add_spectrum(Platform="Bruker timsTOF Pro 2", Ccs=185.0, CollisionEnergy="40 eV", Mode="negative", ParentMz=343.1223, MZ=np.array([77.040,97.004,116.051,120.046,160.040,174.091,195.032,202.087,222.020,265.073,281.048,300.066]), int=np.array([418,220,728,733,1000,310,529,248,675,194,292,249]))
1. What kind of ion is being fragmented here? [M-H]-
2. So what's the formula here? C19H21ClN2O2
3. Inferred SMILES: CC(C)C(NC(=O)c1ccccc1)C(=O)NCc1cccc(Cl)c1
